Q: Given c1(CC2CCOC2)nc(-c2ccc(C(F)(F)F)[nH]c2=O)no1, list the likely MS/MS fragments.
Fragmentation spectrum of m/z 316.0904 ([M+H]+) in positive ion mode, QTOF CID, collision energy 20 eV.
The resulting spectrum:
mz <- c(270.0489, 316.0905, 288.0591, 204.0381, 244.0698, 298.0794, 242.0541, 216.0388, 69.0337, 205.0222, 112.0764, 250.0428, 113.0607, 241.0583, 179.0436, 95.0496)
I <- c(1000, 839, 409, 305, 148, 147, 108, 89, 71, 59, 57, 55, 45, 35, 34, 24)
ann <- c("C11H7F3N3O2+", "C13H13F3N3O3+", "C11H9F3N3O3+", "C7H5F3N3O+", "C10H9F3N3O+", "C13H11F3N3O2+", "C10H7F3N3O+", "C8H5F3N3O+", "C4H5O+", NA, NA, "C11H6F2N3O2+", NA, NA, NA, NA)
Collision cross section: 162.4
